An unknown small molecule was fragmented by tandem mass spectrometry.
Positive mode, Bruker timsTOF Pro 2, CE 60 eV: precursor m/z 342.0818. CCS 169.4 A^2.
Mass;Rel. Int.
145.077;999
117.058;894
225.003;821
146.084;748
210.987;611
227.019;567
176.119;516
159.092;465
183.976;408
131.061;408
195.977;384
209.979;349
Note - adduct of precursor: [M+H]+. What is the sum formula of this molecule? C14H20BrN3O2. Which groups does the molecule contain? amide; methoxy; aniline nitrogen; pyridine; aryl bromide. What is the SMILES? CN(C)c1ncc(Br)c2c1CN(C(=O)C(C)OC)CC2.
